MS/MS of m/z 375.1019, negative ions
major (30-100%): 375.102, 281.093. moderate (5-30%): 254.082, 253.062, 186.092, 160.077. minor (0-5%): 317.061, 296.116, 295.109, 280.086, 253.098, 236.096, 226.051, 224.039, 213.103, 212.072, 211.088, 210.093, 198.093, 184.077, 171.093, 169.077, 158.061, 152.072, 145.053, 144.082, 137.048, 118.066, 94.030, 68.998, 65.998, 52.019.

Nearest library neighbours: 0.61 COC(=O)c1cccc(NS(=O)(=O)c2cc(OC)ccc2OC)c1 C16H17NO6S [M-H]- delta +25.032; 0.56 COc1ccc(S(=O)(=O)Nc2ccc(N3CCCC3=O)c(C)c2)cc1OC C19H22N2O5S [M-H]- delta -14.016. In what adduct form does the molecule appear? [M-H]-. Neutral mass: 376.1093. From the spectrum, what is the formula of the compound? C18H20N2O5S. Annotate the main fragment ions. 160.077 C10H10NO-; 137.048 C7H7NO2-. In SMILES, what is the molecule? COc1cc(NS(=O)(=O)c2ccc3c(c2)CCCC(=O)N3)cc(OC)c1. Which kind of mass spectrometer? Orbitrap ID-X, MSn scans merged into one pseudo-MS2. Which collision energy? stepped or merged NCE 20/40/45/60.
